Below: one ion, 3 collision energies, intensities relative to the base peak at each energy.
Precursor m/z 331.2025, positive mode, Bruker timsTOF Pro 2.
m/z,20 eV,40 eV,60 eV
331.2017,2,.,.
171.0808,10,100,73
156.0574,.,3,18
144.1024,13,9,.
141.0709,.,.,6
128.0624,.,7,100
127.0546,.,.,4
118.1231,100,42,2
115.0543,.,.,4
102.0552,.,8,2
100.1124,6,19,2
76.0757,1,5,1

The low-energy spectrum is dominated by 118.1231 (C6H16NO+), the high-energy spectrum by 128.0624 (C10H8+).
1. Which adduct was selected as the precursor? [M+H]+
2. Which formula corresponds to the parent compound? C19H26N2O3
3. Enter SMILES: COc1ccc2cc(CNC(=O)N(CC(C)O)C(C)C)ccc2c1
